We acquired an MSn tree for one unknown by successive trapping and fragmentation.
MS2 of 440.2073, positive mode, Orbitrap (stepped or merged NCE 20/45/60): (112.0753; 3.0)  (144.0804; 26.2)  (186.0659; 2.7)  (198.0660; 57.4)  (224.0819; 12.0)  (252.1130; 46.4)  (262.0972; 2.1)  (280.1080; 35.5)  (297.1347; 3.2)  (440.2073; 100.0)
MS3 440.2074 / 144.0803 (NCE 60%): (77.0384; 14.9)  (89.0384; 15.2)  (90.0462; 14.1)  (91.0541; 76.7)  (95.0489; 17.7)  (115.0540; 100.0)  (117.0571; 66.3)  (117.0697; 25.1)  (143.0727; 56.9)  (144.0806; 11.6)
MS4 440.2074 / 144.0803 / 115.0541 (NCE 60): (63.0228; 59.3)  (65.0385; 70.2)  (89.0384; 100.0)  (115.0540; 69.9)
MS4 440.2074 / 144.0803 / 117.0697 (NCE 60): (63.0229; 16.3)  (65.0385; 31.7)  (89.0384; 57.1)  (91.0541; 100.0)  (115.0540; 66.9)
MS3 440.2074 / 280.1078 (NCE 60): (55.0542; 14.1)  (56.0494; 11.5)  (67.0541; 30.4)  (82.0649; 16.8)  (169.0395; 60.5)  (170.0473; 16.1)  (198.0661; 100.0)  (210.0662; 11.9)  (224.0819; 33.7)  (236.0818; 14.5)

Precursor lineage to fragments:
C26H26N5O2+, minus C16H16N4O2 gives C10H10N+, minus CH3N gives C9H7+
C26H26N5O2+, minus C16H16N4O2 gives C10H10N+, minus CHN gives C9H9+
C26H26N5O2+, minus C10H12N2 gives C16H14N3O2+
1. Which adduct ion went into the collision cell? [M+H]+
2. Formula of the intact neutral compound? C26H25N5O2
3. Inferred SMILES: C(=O)(NCCc1c[nH]c2ccccc12)C1CCN(c2ncnc3c2oc2ccccc23)CC1
